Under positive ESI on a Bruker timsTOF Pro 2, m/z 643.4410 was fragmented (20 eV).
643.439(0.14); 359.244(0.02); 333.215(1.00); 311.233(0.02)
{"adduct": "[2M+Na]+", "formula": "C17H30N2O3", "fragments": "333.215 C17H30N2NaO3+"}
